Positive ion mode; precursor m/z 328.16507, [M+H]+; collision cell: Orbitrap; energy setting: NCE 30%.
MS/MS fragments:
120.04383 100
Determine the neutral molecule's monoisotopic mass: 327.1583. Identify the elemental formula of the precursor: C18H22N3O3+. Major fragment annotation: 120.04383 C7H6NO+. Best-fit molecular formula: C18H21N3O3. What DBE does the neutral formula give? 10. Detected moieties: amide, aniline nitrogen, carbamate, benzene ring. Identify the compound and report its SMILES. CC(C)(C)OC(=O)Nc1ccccc1NC(=O)c1ccc(N)cc1.
